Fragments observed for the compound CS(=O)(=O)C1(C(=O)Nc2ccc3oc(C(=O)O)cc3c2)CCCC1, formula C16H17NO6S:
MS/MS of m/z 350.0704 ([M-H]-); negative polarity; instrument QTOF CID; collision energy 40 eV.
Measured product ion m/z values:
high, > 30 %: 78.9865, 158.0248, 183.0816, 226.0883, 270.0779
mid, 5–30 %: 132.0245, 147.0486, 181.0661
low, ≤ 5 %: 63.9633, 132.0442, 145.0325, 198.0556, 198.0926, 242.0469
